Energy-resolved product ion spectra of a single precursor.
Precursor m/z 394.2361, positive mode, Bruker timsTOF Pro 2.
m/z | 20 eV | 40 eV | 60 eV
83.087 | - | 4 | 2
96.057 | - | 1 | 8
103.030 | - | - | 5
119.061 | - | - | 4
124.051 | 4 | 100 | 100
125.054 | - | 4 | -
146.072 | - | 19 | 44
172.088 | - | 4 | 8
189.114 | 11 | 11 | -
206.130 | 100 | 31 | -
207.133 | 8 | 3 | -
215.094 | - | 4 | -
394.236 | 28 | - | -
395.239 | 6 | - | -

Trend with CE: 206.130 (C11H16N3O+) dominant early, 124.051 (C5H6N3O+) dominant late.
adduct: [M+H]+
fragments: 206.130 C11H16N3O+; 189.114 C10H13N4+; 146.072 C8H8N3+; 124.051 C5H6N3O+
formula: C21H27N7O
smiles: Cc1cc(NC(=O)N2CCN(c3ccc(C#N)cn3)CC2)nn1C1CCCCC1
name: 4-(5-cyanopyridin-2-yl)-N-(1-cyclohexyl-5-methyl-1H-pyrazol-3-yl)piperazine-1-carboxamide
